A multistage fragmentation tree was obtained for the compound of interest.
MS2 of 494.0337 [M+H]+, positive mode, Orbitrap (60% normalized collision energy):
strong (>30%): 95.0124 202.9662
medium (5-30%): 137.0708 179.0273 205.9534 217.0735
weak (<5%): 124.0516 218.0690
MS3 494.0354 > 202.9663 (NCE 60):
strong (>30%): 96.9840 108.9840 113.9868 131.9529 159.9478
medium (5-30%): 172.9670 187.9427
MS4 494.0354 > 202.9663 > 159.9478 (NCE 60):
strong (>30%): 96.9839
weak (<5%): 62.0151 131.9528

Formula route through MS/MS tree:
C21H18Cl2N3O5S+ -(C13H13N3O3S)-> C8H5Cl2O2+ -(C2H3O)-> C6H2Cl2O+
1. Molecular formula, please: C21H17Cl2N3O5S
2. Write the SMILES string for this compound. COc1ccc(NC(=O)c2ccco2)cc1NC(=S)NC(=O)c1cc(Cl)cc(Cl)c1OC
